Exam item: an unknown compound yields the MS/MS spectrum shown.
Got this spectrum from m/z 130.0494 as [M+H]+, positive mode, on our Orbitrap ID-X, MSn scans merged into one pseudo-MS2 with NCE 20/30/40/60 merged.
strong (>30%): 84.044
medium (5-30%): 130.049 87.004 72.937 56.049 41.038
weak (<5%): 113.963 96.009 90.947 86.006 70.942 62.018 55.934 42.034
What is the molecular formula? C5H7NO3. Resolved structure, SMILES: O=C1CCC(C(=O)O)N1. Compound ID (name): L-Pyroglutamic acid. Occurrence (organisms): Caenorhabditis elegans, Panax ginseng, Homo sapiens, Solanum tuberosum and others.
